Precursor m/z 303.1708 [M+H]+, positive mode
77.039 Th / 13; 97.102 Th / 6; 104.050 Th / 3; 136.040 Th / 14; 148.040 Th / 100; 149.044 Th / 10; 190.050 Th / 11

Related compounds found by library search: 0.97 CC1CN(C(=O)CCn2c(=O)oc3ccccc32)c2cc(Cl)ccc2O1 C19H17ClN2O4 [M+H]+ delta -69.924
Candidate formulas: C10H22N8OS (-0.7 ppm), C8H24FN6O3P (+1.2 ppm), C17H22N2O3 (+1.6 ppm), C15H24F2N2S (+2.3 ppm), C17H22F4 (-7.4 ppm); 21 CHNOPSFCl formulas within 10 ppm
Assigned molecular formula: C17H22N2O3
Which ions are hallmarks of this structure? 77.039 = phenyl
Structural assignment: CC1CCCCC1NC(=O)CCn1c(=O)oc2ccccc21
Compound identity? N-(2-methylcyclohexyl)-3-(2-oxo-2,3-dihydro-1,3-benzoxazol-3-yl)propanamide
Which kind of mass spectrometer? Bruker timsTOF Pro 2
Which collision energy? 40 eV
Collision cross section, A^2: 175.1
